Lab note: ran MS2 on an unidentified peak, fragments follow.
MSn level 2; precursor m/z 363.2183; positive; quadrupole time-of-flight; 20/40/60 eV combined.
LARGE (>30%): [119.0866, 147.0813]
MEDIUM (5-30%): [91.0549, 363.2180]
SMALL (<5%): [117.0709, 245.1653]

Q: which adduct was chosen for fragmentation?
[M+H]+
So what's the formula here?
C22H26N4O
Identify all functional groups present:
amide, tertiary amine, benzene ring, piperazine, imidazole
Translate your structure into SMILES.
Cc1cc(C)c(C(=O)N2CCN(Cc3nc4ccccc4[nH]3)CC2)c(C)c1
